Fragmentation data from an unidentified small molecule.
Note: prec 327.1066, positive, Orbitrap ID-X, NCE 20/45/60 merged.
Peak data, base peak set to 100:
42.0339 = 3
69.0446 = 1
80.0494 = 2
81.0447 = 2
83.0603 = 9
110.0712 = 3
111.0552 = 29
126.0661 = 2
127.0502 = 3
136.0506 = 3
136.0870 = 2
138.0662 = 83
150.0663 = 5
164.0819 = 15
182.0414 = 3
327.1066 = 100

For [M+H]+ the neutral molecule weighs 327.1066 - 1.0073 = 326.0993.
Formula: C14H13F3N4O2, +0.8 ppm, RDBE 9 (one of 33 candidates at 5 ppm).
Reading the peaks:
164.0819 C8H10N3O+, loss of C6H4F3NO
150.0663 C7H8N3O+, loss of C7H6F3NO
138.0662 C6H8N3O+, loss of C8H6F3NO
111.0552 C5H7N2O+, loss of C9H7F3N2O
110.0712 C5H8N3+, loss of C9H6F3NO2
83.0603 C4H7N2+, loss of C10H7F3N2O2
Taken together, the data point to c1cnc(C(F)(F)F)cc1OC1CN(c2nccn(C)c2=O)C1 (C14H13F3N4O2).
